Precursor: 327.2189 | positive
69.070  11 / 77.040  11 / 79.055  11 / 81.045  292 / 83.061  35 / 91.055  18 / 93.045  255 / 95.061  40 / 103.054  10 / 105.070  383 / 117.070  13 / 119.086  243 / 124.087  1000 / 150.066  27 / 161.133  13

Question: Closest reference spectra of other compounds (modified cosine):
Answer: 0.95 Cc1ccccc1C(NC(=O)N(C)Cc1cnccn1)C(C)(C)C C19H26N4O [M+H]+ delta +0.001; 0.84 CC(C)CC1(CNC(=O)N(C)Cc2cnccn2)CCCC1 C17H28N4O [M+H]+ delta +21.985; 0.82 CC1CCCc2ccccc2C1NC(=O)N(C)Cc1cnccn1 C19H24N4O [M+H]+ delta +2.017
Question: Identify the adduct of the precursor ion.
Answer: [M+H]+
Question: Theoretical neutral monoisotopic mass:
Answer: 326.2107
Question: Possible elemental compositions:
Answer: C19H26N4O (+2.9 ppm), C9H24F2N10O (+4.2 ppm), C11H30N6O3S (+4.9 ppm), C14H32FN2O3P (-5.6 ppm); 19 CHNOPSFCl formulas within 10 ppm
Question: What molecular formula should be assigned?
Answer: C19H26N4O
Question: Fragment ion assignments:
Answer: 124.087 C6H10N3+; 105.070 C8H9+; 81.045 C4H5N2+
Question: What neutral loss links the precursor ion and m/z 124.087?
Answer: C13H17NO
Question: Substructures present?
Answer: urea, benzene ring
Question: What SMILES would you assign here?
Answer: n1ccnc(CN(C)C(=O)NC(c2cccc(C)c2)C(C)(C)C)c1
Question: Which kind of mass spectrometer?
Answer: Bruker timsTOF Pro 2
Question: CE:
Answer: 40 eV
Question: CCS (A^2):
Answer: 183.4
